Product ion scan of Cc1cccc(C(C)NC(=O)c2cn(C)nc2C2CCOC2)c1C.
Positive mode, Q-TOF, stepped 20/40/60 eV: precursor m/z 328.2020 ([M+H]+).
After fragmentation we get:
- Masse 91.055, Int. 8 <C7H7+>
- Masse 92.051, Int. 5 <C6H6N+>
- Masse 95.061, Int. 3 <C5H7N2+>
- Masse 105.070, Int. 18 <C8H9+>
- Masse 115.055, Int. 7 <C9H7+>
- Masse 117.070, Int. 7 <C9H9+>
- Masse 118.078, Int. 5 <C9H10+>
- Masse 123.056, Int. 4 <C6H7N2O+>
- Masse 123.092, Int. 4 <C7H11N2+>
- Masse 131.086, Int. 12 <C10H11+>
- Masse 133.077, Int. 18 <C8H9N2+>
- Masse 133.102, Int. 100 <C10H13+>
- Masse 151.087, Int. 15 <C8H11N2O+>
- Masse 179.082, Int. 52 <C9H11N2O2+>
- Masse 196.108, Int. 19 <C9H14N3O2+>
- Masse 328.202, Int. 11 <C19H26N3O2+>
